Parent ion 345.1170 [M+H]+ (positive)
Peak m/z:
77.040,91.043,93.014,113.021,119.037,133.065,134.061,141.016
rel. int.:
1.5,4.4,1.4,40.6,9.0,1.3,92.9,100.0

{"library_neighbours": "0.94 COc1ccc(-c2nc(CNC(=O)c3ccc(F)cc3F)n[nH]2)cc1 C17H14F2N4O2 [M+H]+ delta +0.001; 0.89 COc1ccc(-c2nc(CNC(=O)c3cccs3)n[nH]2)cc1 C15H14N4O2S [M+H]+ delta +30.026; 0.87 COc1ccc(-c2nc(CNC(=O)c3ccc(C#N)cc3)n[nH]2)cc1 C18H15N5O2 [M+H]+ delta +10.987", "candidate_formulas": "C17H14F2N4O2 (+3.6 ppm), C18H23Cl2FO (-3.7 ppm), C14H21ClN4O2S (+6.8 ppm), C15H22FN2O2PS (-7.7 ppm), C9H22Cl2N8S (+9.3 ppm); 81 CHNOPSFCl formulas within 10 ppm", "formula": "C17H14F2N4O2", "precursor_ion": "C17H15F2N4O2+", "fragments": "141.016 C7H3F2O+; 113.021 C6H3F2+", "smiles": "C(=O)(NCc1n[nH]c(-c2ccc(OC)cc2)n1)c1c(F)cccc1F", "name": "2,6-difluoro-N-{[5-(4-methoxyphenyl)-1H-1,2,4-triazol-3-yl]methyl}benzamide", "instrument": "Bruker timsTOF Pro 2", "collision_energy": "60 eV", "ccs": "180.1"}
